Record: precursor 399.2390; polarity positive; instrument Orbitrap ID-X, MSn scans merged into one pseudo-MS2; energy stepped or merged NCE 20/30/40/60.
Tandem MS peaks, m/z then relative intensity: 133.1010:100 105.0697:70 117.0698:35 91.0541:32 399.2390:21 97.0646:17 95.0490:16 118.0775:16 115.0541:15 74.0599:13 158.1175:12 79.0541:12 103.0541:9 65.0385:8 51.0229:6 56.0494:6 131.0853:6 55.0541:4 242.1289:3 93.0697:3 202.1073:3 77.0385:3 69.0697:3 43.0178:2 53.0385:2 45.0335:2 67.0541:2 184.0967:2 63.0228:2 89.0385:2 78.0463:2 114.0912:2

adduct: [M+H]+
precursor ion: C22H31N4O3+
fragments: 133.1010 C10H13+, 117.0698 C9H9+, 105.0697 C8H9+, 97.0646 C6H9O+, 91.0541 C7H7+
formula: C22H30N4O3
rdbe: 10
groups: urea; benzene ring; morpholine; pyrazole
smiles: CC(C)c1ccc(Cn2nccc2NC(=O)N2CCOC3(CCCOC3)C2)cc1
